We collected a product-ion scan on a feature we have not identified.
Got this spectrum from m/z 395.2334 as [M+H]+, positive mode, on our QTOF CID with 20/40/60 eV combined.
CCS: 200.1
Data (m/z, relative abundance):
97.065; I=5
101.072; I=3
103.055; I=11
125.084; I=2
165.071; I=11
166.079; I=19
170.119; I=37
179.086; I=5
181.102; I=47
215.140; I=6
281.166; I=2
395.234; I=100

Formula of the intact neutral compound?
C24H30N2O3
Structure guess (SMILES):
O=C(CN1CCOC2(CCOCC2)C1)NC(Cc1ccccc1)c1ccccc1
